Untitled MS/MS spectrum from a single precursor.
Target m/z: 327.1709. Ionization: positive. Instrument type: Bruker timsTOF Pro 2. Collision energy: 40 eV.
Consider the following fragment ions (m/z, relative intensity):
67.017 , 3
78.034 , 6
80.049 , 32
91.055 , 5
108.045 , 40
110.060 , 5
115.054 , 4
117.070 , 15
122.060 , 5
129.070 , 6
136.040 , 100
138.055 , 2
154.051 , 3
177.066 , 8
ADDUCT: [M+H]+
FORMULA: C19H22N2O3
SMILES: Cn1ccc(C(=O)N2CCC(c3ccccc3)C(CO)C2)cc1=O
